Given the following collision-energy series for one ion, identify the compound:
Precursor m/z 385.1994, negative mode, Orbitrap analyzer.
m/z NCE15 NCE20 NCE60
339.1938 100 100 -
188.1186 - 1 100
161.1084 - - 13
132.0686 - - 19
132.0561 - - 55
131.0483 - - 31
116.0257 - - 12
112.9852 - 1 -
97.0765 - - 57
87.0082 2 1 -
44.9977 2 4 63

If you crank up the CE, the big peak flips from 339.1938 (C18H23N6O-) to 188.1186 (C11H14N3-).
Which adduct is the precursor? [M+HCOO]-
Formula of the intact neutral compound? C18H24N6O
Annotation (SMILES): CCC(C)n1ncc2c(C(=O)Nc3c(C)nn(C)c3C)cc(C)nc21
